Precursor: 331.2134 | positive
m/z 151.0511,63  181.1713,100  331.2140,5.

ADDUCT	[M+H]+
NEUTRAL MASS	330.2056
CANDIDATE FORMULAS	C18H26N4O2 (+1.7 ppm), C16H31N2O3P (-3.3 ppm), C17H31ClN2O2 (-3.9 ppm); 20 CHNOPSFCl formulas within 10 ppm
FORMULA	C18H26N4O2
SMILES	COc1cc(NC(=O)N2CCN(C3CC4CCC3C4)CC2)ccn1
INSTRUMENT	Bruker timsTOF Pro 2
COLLISION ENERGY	20 eV
CCS	189.6
